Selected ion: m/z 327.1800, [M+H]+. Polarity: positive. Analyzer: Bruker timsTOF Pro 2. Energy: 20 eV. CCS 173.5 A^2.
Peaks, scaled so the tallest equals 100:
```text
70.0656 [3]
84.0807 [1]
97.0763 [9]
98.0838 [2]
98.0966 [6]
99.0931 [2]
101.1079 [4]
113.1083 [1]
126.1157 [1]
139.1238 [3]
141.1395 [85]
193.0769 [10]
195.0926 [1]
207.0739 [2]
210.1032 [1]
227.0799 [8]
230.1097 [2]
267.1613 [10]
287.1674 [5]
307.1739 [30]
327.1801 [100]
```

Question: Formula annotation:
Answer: C16H21F3N4
Question: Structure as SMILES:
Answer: CC(CN1CCN(C)CC1)Nc1ccc(C(F)(F)F)c(C#N)c1
